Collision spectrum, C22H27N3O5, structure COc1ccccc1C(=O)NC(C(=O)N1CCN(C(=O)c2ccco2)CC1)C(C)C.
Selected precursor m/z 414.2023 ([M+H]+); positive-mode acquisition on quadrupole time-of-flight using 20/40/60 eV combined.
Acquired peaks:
mass/charge:
77.039 92.027 135.045 206.118 234.113 376.206
Relative:
0.04 0.02 1.00 0.34 0.44 0.07
label:
[C6H5+] - [C8H7O2+] [C12H16NO2+] [C13H16NO3+] -
Ion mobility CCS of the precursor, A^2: 189.7
